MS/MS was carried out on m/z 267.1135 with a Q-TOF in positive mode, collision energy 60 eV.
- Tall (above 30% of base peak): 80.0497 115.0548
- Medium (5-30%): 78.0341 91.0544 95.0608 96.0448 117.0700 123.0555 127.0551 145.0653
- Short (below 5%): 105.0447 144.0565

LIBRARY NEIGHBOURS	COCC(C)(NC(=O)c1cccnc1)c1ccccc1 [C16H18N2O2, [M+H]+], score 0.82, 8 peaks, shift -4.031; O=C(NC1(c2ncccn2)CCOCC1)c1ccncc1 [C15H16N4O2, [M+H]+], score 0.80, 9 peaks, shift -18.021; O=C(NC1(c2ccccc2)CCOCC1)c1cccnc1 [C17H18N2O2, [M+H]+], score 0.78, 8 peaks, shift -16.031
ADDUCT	[M+H]+
CANDIDATE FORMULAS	C7H16FN6O2P (+2.2 ppm), C16H14N2O2 (+2.6 ppm), C8H19ClN6S (-6.8 ppm); 19 CHNOPSFCl formulas within 10 ppm
FORMULA	C16H14N2O2
FRAGMENTS	123.0555 C6H7N2O+; 115.0548 C9H7+; 95.0608 C5H7N2+; 91.0544 C7H7+; 80.0497 C5H6N+
SMILES	CC(NC(=O)c1ccncc1)c1cc2ccccc2o1
NAME	N-[1-(1-benzofuran-2-yl)ethyl]pyridine-4-carboxamide
